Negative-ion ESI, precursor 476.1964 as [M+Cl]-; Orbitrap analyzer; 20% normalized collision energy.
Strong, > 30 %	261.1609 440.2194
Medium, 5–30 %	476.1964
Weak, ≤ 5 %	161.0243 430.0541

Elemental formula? C24H31N3O5. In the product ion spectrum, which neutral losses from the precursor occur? ClH (hydrogen chloride) to 440.2194. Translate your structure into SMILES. COc1cccc(CNC(=O)C2(C)CCCN(C(=O)Nc3cc(OC)cc(OC)c3)C2)c1. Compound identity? N1-(3,5-DIMETHOXYPHENYL)-N3-[(3-METHOXYPHENYL)METHYL]-3-METHYLPIPERIDINE-1,3-DICARBOXAMIDE.
